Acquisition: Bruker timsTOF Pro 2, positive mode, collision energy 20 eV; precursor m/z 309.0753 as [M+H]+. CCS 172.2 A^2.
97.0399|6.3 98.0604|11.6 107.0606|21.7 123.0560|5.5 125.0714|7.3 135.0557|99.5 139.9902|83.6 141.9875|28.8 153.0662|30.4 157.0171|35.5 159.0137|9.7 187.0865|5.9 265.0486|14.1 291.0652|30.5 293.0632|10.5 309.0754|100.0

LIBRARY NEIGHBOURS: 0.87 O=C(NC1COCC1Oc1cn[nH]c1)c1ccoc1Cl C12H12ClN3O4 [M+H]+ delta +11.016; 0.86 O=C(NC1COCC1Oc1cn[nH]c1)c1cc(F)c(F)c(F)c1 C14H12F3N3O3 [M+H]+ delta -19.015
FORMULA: C13H13ClN4O3
FRAGMENTS: 291.0652 C13H12ClN4O2+, 265.0486 C11H10ClN4O2+, 157.0171 C6H6ClN2O+, 153.0662 C7H9N2O2+, 139.9902 C6H3ClNO+, 135.0557 C7H7N2O+, 107.0606 C6H7N2+, 98.0604 C5H8NO+
RDBE: 9
SMILES: O=C(NC1COCC1Oc1cn[nH]c1)c1cncc(Cl)c1
NAME: 5-chloro-N-[(3S,4S)-4-(1H-pyrazol-4-yloxy)oxolan-3-yl]pyridine-3-carboxamide
